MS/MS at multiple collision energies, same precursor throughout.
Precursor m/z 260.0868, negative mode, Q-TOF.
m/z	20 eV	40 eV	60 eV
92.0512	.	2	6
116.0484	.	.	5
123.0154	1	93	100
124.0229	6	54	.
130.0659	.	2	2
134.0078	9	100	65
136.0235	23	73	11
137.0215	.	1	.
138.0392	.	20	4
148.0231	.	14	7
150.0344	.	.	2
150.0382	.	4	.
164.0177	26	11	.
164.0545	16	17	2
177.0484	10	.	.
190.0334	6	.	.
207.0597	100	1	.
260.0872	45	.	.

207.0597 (C10H11N2OS-) is most intense at low collision energy but is overtaken by 123.0154 (C6H5NS-) at high collision energy.
{"adduct": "[M-H]-", "formula": "C13H15N3OS", "name": "N-(2-cyanoethyl)-2-(3,4-dihydro-2H-1,4-benzothiazin-4-yl)acetamide", "smiles": "c12ccccc1SCCN2CC(=O)NCCC#N"}
